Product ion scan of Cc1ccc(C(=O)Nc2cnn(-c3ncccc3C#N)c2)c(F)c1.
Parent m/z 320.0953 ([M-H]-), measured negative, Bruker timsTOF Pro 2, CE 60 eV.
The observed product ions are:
> 30 %	89.039
5–30 %	108.021,101.015,116.026,109.046,153.045,74.004,156.018,118.065,155.037,128.025,90.012,167.036,170.048,119.025
≤ 5 %	157.016,155.023,156.045
CCS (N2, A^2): 181.3
